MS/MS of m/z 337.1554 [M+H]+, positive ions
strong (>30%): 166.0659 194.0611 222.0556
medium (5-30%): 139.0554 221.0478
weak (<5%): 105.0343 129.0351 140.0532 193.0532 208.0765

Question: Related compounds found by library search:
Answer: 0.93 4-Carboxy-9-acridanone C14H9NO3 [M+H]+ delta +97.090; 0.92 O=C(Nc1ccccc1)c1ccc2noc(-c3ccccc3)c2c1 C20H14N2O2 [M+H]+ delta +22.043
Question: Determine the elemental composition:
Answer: C20H20N2O3
Question: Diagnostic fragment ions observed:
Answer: 105.0343 = benzoyl
Question: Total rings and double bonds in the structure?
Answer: 12
Question: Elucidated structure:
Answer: CC1(C)CN(C(=O)c2ccc3noc(-c4ccccc4)c3c2)CCO1
Question: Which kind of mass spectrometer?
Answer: Bruker timsTOF Pro 2
Question: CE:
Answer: 40 eV
Question: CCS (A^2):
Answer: 183.9
